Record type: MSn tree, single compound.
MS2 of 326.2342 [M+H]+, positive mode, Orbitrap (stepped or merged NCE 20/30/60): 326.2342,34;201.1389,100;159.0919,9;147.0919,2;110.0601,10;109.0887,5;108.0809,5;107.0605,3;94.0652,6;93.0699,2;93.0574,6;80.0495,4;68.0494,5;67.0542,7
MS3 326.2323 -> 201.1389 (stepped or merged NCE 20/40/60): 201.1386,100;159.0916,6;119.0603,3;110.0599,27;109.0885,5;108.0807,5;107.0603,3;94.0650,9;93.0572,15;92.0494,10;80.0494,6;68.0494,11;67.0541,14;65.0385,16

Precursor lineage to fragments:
C19H28N5+ -(C6H11N3)-> C13H17N2+
FORMULA: C19H27N5
SMILES: CC(C)(C)c1cn(C2CC3CCC(C2)N3Cc2ccccn2)nn1
